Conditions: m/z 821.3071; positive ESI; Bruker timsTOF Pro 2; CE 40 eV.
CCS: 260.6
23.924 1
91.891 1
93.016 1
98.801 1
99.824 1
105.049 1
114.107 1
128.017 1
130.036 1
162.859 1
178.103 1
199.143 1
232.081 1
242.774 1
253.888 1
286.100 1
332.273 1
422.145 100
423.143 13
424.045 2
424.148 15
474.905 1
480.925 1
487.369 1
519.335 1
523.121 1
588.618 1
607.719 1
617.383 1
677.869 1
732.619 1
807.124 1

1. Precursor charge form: [2M+Na]+
2. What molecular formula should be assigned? C19H22ClN7O
3. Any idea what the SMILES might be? Cc1cc(C)n(-c2ccc(Cl)c(C(=O)N3CCCC(c4n[nH]c(C)n4)C3)n2)n1
4. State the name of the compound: 3-chloro-6-(3,5-dimethyl-1H-pyrazol-1-yl)-2-[3-(5-methyl-1H-1,2,4-triazol-3-yl)piperidine-1-carbonyl]pyridine
